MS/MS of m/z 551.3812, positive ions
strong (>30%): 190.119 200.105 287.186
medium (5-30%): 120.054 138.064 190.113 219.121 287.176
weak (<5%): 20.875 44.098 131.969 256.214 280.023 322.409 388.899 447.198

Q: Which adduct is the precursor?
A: [2M+Na]+
Q: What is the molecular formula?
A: C14H24N4O
Q: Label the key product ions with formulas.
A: 219.121 C9H16N4NaO+; 190.119 C10H17NNaO+; 120.054 C4H7N3Na+
Q: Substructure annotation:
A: alcohol; tertiary amine; piperidine; prenyl
Q: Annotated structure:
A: N1(CC=C(C)C)CCCC(O)(Cc2nncn2C)C1
Q: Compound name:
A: 3-[(4-methyl-4H-1,2,4-triazol-3-yl)methyl]-1-(3-methylbut-2-en-1-yl)piperidin-3-ol
Q: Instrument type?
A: Bruker timsTOF Pro 2
Q: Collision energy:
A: 60 eV
Q: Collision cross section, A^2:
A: 237.9
